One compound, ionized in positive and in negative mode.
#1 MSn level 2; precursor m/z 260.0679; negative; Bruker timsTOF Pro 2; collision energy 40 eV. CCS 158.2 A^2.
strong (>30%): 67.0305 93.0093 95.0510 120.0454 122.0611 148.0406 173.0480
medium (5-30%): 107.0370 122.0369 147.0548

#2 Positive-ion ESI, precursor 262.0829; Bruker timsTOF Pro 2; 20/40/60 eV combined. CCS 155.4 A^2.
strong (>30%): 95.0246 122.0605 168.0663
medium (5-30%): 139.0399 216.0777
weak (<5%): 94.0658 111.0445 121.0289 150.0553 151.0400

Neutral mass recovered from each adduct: 261.0752 from 260.0679 as [M-H]-; 261.0756 from 262.0829 as [M+H]+.
Formula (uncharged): C12H11N3O4. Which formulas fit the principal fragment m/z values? from the [M+H]+ precursor, 216.0777 C11H10N3O2+, 168.0663 C8H10NO3+, 139.0399 C7H7O3+, 122.0605 C7H8NO+, 95.0246 C4H3N2O+. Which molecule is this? 5-(1H-pyrazole-4-carbonyl)-4H,5H,6H,7H-furo[3,2-c]pyridine-4-carboxylic acid. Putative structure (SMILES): O=C(O)C1c2ccoc2CCN1C(=O)c1cn[nH]c1.
